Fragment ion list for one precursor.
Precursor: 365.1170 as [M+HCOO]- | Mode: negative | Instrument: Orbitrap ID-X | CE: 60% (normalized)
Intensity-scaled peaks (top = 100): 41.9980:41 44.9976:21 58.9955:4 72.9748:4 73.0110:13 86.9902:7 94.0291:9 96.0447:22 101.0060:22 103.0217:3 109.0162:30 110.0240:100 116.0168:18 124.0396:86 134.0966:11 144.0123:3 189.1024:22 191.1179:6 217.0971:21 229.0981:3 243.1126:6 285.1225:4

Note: [M+HCOO]- assumed; M = 365.1170 - 44.9982 = 320.1188 Da.
Accurate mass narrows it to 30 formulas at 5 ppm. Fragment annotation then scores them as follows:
C11H21ClN6OS +0.6 ppm, 94%
C10H21N6O2PS +1.1 ppm, 99%
C14H22F2N2S2 -1.4 ppm, 93%
C16H20N2O3S -2.1 ppm, 99%
C9H17FN8O2S +2.7 ppm, 99%
Coverage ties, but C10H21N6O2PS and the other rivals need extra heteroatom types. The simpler C16H20N2O3S is right (-2.1 ppm; RDBE 8).
Fragment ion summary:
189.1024 C11H13N2O-, loss of C6H8O4S
124.0396 C6H6NO2-, loss of C11H15NO3S
110.0240 C5H4NO2-, loss of C12H17NO3S
109.0162 C5H3NO2-, loss of C12H18NO3S
41.9980 CNO-, loss of C16H21NO4S; cyanate
Substructures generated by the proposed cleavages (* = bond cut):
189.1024 *N(*)CC(=O)Nc1c(C)cc(C)cc1C
Solution: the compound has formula C16H20N2O3S and SMILES Cc1cc(C)c(NC(=O)CN2C(=O)CSC(C)C2=O)c(C)c1.
